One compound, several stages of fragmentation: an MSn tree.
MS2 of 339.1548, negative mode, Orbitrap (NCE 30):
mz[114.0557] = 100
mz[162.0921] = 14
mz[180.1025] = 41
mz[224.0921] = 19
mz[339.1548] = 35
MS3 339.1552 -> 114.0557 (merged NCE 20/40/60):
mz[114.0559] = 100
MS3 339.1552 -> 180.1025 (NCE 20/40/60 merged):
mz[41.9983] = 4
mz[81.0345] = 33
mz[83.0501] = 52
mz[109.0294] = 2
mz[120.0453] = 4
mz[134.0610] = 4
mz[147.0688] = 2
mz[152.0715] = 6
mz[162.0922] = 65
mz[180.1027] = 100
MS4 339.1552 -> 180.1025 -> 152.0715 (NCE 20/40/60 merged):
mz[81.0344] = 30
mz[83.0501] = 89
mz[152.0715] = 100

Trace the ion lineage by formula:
C16H23N2O6- -(C11H15NO4)-> C5H8NO2-
C16H23N2O6- -(C6H9NO4)-> C10H14NO2- -(C2H4)-> C8H10NO2-
Determine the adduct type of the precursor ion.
[M-H]-
Which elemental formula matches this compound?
C16H24N2O6
What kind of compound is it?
Organic acids and derivatives > Carboxylic acids and derivatives > Amino acids, peptides, and analogues
Enter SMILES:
O=C(O)C1CCCN1C(=O)CCCCC(=O)N1CCCC1C(=O)O
Annotated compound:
Miridesap
